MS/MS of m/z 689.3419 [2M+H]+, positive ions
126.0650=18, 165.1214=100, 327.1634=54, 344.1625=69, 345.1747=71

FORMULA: C18H24N4OS
RDBE: 9
GROUPS: amide, thiophene
SMILES: O=C(NCCc1nnc2n1CCCCC2)c1csc2c1CCCC2
INSTRUMENT: Bruker timsTOF Pro 2
COLLISION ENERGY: 60 eV
CCS: 242.8
